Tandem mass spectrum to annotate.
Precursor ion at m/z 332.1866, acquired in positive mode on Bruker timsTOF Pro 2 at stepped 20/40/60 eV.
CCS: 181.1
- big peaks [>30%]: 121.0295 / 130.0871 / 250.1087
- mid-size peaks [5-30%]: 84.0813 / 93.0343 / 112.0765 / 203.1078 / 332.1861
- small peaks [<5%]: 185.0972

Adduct [M+H]+ -> M = 332.1866 - 1.0073 = 331.1793 Da
Only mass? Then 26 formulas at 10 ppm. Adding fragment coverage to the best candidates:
C12H25N7O2S +0.8 ppm, 99%
C19H25NO4 +2.9 ppm, 100%
C13H26N5O3P +6.0 ppm, 97%
best_formula=C19H25NO4 ppm_error=+2.9 rdbe=8
My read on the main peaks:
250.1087 C13H16NO4+, loss of C6H10
203.1078 C13H15O2+, loss of C6H11NO2
130.0871 C6H12NO2+, loss of C13H14O2
121.0295 C7H5O2+, loss of C12H21NO2
112.0765 C6H10NO+, loss of C13H16O3
93.0343 C6H5O+, loss of C13H21NO3
84.0813 C5H10N+, loss of C14H16O4; tetrahydropyridinium (piperidine type)
The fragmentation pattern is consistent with O=C(O)C1CCN(C(=O)c2ccccc2OC2CCCCC2)CC1, formula C19H25NO4.
